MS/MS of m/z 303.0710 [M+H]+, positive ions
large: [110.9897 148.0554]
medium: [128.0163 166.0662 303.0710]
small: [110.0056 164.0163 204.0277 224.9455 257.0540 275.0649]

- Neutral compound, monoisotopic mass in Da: 302.0638
- Composition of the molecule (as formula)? C14H11FN4OS
- Deduce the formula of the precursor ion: C14H12FN4OS+
- Which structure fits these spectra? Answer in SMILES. O=C(NCc1cn(-c2ccc(F)cc2)nn1)c1cccs1
- Instrument: Orbitrap ID-X
- Energy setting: NCE 20%
